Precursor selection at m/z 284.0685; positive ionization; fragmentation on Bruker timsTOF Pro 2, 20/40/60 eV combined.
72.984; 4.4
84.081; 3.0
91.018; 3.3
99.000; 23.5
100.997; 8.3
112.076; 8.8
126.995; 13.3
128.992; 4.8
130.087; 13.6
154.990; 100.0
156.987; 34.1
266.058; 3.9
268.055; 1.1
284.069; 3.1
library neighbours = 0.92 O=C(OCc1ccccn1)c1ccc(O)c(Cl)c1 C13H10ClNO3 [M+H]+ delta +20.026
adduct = [M+H]+
neutral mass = 283.0611
formula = C13H14ClNO4
rdbe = 7
groups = carboxylic acid, amide, phenol, benzene ring, aryl chloride
smiles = CN(C(=O)c1ccc(O)c(Cl)c1)C1CC(C(=O)O)C1
name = (1s,3s)-3-(N-methyl-3-chloro-4-hydroxybenzamido)cyclobutane-1-carboxylic acid
